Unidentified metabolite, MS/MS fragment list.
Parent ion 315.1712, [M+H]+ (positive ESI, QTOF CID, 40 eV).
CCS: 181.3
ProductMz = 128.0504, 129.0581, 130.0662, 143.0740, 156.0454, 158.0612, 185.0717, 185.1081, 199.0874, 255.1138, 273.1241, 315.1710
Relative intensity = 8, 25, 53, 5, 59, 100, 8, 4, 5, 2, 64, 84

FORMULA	C18H22N2O3
SMILES	CC(C)OCC1CN(C(=O)c2ccc3ncccc3c2)CCO1
NAME	6-{2-[(propan-2-yloxy)methyl]morpholine-4-carbonyl}quinoline
